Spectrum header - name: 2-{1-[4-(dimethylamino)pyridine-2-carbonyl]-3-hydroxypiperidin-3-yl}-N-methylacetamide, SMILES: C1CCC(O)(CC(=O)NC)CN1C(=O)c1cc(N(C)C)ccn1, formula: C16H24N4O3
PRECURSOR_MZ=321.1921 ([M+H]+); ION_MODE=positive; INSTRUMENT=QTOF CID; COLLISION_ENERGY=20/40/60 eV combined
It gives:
peak_mz  rel. int.
79.042  0.05
80.047  0.05
93.055  0.05
94.066  0.07
96.081  0.07
106.053  0.11
121.077  1.00
139.087  0.05
149.071  0.06
155.118  0.09
167.082  0.09
178.098  0.05
248.140  0.21
272.140  0.05
303.182  0.26
321.193  0.90
